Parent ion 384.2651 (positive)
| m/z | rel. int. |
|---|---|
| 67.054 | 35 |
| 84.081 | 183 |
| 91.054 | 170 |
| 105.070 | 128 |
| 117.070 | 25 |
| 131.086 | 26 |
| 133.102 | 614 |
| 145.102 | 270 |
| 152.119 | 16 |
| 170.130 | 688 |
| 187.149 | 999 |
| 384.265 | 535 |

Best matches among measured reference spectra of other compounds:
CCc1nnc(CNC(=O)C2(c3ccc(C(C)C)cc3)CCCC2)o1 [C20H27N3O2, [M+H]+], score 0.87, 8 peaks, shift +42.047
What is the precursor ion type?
[M+H]+
So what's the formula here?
C23H33N3O2
List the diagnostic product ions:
91.054 = benzyl/tropylium, 84.081 = tetrahydropyridinium (piperidine type)
Annotated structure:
C1(C(=O)N2CCCC(N3CCNC3=O)C2)(c2ccc(C(C)C)cc2)CCCC1
Which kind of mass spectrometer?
Bruker timsTOF Pro 2
Which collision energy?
20/40/60 eV combined
CCS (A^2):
192.3
